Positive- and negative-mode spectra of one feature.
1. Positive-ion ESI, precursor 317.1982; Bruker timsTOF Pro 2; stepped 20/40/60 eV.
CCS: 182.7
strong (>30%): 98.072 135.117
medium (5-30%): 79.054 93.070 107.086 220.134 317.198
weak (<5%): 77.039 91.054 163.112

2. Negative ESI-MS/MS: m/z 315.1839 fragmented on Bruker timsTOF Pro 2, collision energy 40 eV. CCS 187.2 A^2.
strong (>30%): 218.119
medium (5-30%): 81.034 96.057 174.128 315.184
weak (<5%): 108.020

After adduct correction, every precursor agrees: 316.1909 from 317.1982 as [M+H]+, 316.1912 from 315.1839 as [M-H]-.
What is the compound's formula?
C17H24N4O2
Assigned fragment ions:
from the [M-H]- precursor, 218.119 C13H16NO2-, 174.128 C12H16N-, 96.057 C4H6N3-
Structure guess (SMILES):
C(=O)(NCC(=O)Nc1ccn(C)n1)C12CC3CC(CC(C3)C1)C2
